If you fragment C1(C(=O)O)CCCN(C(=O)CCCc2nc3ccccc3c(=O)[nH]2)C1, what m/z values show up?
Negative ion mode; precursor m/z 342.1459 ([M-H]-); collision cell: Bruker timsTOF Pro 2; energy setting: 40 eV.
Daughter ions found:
**> 30 %** 128.0719,159.0564,171.0563,213.0666
**5–30 %** 298.1558
**≤ 5 %** 185.0717
Collision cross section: 179.1
